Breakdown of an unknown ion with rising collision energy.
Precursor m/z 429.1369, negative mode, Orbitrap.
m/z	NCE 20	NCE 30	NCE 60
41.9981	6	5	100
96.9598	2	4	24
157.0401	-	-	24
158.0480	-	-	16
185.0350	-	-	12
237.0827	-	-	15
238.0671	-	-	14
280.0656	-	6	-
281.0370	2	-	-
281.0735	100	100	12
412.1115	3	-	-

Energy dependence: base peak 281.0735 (C16H10FN2O2-) at low CE -> 41.9981 (CNO-) at high CE.
1. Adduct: [M-H]-
2. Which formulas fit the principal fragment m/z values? 281.0735 C16H10FN2O2-; 238.0671 C15H9FNO-; 237.0827 C15H10FN2-; 185.0350 C10H5N2O2-; 158.0480 C9H6N2O-; 157.0401 C9H5N2O-; 41.9981 CNO-
3. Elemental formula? C24H19FN4O3
4. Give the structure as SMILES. NC(=O)Nc1ccc(CNC(=O)c2ccccc2-c2ncc(-c3ccc(F)cc3)o2)cc1
